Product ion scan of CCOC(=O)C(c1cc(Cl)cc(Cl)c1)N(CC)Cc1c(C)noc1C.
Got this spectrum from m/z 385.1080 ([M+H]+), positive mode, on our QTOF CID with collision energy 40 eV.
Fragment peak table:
68.050 = 596 "C4H6N+"
110.061 = 1000 "C6H8NO+"
158.977 = 34 "C7H5Cl2+"
174.971 = 35 "C7H5Cl2O+"
202.019 = 176 "C9H10Cl2N+"
